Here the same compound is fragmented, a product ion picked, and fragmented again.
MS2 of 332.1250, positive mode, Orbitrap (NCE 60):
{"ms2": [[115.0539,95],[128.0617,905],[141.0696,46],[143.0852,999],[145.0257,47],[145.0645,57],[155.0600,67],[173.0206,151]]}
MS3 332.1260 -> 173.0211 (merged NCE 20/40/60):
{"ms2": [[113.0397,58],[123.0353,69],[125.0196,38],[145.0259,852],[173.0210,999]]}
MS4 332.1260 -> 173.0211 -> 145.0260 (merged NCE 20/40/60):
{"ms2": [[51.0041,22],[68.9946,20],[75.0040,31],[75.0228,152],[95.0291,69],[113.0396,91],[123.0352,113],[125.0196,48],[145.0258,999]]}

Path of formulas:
C19H17F3NO+ -(C11H13N)-> C8H4F3O+ -(CO)-> C7H4F3+
Q: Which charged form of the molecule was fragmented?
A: [M+H-H2O]+
Q: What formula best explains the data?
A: C19H18F3NO2
Q: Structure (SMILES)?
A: O=C(NCC1(O)CCc2ccccc2C1)c1ccccc1C(F)(F)F
